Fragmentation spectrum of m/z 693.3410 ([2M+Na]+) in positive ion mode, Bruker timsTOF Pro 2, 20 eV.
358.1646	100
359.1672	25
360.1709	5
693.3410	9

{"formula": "C19H21N5O", "fragments": "358.1646 C19H21N5NaO+", "rdbe": "12"}
